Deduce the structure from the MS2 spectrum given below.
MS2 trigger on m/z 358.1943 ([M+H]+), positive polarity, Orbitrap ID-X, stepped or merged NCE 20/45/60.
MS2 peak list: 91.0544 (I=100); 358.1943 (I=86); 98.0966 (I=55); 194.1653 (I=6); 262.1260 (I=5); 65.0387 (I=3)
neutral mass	357.1875
fragments	262.1260 C15H20NOS+; 194.1653 C11H20N3+; 98.0966 C6H12N+; 91.0544 C7H7+
diagnostic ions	91.0544 = benzyl/tropylium
formula	C20H27N3OS
rdbe	9
smiles	Cc1cc(C)n(CC2CCN(C(=O)CSCc3ccccc3)CC2)n1
